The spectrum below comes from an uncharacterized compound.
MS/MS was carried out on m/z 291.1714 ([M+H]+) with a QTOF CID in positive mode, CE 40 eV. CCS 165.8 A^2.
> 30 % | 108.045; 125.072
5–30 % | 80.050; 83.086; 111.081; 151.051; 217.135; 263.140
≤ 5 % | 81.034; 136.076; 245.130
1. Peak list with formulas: 263.140 C14H19N2O3+, 217.135 C13H17N2O+, 151.051 C7H7N2O2+, 108.045 C6H6NO+, 80.050 C5H6N+
2. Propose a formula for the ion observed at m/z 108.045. C6H6NO+
3. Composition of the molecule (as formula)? C16H22N2O3
4. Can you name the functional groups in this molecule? imide, pyridine
5. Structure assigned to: 1-[(6-ethoxypyridin-2-yl)methyl]-3,3-diethylpyrrolidine-2,5-dione
6. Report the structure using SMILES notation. CCOc1cccc(CN2C(=O)CC(CC)(CC)C2=O)n1
